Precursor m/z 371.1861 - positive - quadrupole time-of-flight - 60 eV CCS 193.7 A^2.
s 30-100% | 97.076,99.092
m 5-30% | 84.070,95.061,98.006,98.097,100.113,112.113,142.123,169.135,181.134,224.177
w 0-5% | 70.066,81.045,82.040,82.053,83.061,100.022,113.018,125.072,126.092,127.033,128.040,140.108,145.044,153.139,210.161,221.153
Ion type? [M+H]+
Determine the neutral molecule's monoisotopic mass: 370.1787
Which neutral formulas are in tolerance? C15H26N6O3S (+0.3 ppm), C16H28F2O7 (-4.0 ppm), C12H24F6N4O2 (-4.1 ppm); 67 CHNOPSFCl formulas within 10 ppm
What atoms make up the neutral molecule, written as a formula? C15H26N6O3S
What's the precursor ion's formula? C15H27N6O3S+
Key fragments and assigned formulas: 224.177 C12H22N3O+; 181.134 C10H17N2O+; 142.123 C8H16NO+; 112.113 C7H14N+; 99.092 C5H11N2+; 98.097 C6H12N+; 97.076 C5H9N2+; 95.061 C5H7N2+
What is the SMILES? Cn1nncc1S(=O)(=O)N1CCN(CC(=O)N2CCCCCC2)CC1
